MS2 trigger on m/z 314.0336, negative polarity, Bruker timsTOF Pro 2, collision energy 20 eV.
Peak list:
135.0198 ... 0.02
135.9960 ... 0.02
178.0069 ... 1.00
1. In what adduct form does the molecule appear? [M-H]-
2. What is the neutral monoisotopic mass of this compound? 315.0411
3. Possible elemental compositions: C15H10ClN3O3 (-0.6 ppm), C9H11ClN7O2P (+2.7 ppm), C8H6F5N5O3 (+5.7 ppm), C8H4F3N9O2 (-9.9 ppm); 69 CHNOPSFCl formulas within 10 ppm
4. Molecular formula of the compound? C15H10ClN3O3
5. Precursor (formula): C15H9ClN3O3-
6. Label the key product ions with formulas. 178.0069 C9H5ClNO-
7. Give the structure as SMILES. O=C(Nc1cnccc1O)c1cc(-c2cccc(Cl)c2)on1
8. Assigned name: 5-(3-chlorophenyl)-N-(4-hydroxypyridin-3-yl)-1,2-oxazole-3-carboxamide
